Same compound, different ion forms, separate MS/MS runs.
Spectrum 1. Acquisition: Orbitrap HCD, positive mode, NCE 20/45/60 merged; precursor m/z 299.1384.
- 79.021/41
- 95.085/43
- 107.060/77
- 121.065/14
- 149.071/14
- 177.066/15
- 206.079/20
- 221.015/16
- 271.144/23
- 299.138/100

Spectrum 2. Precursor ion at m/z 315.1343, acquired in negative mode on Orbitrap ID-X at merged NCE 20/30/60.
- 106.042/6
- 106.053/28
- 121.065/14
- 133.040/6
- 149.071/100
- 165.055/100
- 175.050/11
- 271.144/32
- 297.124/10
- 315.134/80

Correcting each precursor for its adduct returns 316.1417 from 299.1384 as [M+H-H2O]+, 316.1416 from 315.1343 as [M-H]-.
{"formula": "C17H20N2O4", "fragments": "from the [M-H]- precursor, 271.144 C16H19N2O2-, 165.055 C9H9O3-, 149.071 C8H9N2O-, 121.065 C8H9O-, 106.053 C6H6N2-", "smiles": "CC(=O)Nc1ccc(NC(=O)C2CC(C)=CCC2C(=O)O)cc1"}
